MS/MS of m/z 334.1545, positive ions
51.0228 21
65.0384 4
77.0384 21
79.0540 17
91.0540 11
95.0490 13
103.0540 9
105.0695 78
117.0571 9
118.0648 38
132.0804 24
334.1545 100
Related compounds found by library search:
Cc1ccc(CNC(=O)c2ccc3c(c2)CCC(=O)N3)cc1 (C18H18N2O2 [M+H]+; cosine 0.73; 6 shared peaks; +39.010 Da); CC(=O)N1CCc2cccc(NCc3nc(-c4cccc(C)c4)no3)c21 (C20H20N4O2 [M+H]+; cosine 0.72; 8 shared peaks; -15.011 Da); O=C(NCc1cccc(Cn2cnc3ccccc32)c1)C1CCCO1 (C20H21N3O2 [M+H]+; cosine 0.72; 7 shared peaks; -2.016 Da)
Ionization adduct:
[M+H]+
Formula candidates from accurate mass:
C17H23ClF3N (+0.3 ppm), C20H19N3O2 (-1.5 ppm), C11H25ClFN3O5 (+1.6 ppm), C14H24ClF4NO (-3.1 ppm); 22 CHNOPSFCl formulas within 5 ppm
Give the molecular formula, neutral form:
C20H19N3O2
Fingerprint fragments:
91.0540 = benzyl/tropylium; 77.0384 = phenyl
Any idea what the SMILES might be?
COc1c(C#N)cc(C#N)cc1OCCCN1Cc2ccccc2C1
Which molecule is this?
5-(3-(Isoindolin-2-yl)propoxy)-4-methoxyisophthalonitrile
Which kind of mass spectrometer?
Orbitrap ID-X, MSn scans merged into one pseudo-MS2
CE:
merged NCE 20/40/45/60
